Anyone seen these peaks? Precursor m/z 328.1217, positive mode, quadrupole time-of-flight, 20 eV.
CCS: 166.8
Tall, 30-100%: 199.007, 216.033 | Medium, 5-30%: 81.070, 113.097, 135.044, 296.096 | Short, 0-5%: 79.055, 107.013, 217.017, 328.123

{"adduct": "[M+H]+", "neutral_mass": "327.1140", "precursor_ion": "C15H22NO5S+", "fragments": "296.096 C14H18NO4S+, 216.033 C8H10NO4S+, 199.007 C8H7O4S+, 135.044 C8H7O2+, 81.070 C6H9+", "neutral_losses": "CH4O (methanol) to 296.096", "formula": "C15H21NO5S", "rdbe": "6", "groups": "methoxy; sulfonamide; benzene ring", "name": "N-(4-methoxycyclohexyl)-2,3-dihydro-1,4-benzodioxine-5-sulfonamide", "smiles": "COC1CCC(NS(=O)(=O)c2cccc3c2OCCO3)CC1"}
